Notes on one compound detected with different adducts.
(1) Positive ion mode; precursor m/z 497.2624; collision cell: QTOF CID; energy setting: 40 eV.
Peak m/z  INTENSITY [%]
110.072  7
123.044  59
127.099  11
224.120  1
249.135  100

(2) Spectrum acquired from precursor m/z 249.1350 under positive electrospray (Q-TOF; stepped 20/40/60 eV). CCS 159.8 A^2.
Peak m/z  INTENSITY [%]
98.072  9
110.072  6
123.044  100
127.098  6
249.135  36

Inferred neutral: 248.1276 from 497.2624 as [2M+H]+, 248.1277 from 249.1350 as [M+H]+
Question: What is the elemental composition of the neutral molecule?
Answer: C12H16N4O2
Question: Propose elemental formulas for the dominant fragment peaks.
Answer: from the [2M+H]+ precursor, 249.135 C12H17N4O2+; 127.099 C5H11N4+; 123.044 C7H7O2+; 110.072 C5H8N3+
Question: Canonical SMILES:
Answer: Cc1coc(C)c1C(=O)NCc1nnc(C)n1C
Question: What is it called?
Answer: N-[(4,5-dimethyl-4H-1,2,4-triazol-3-yl)methyl]-2,4-dimethylfuran-3-carboxamide
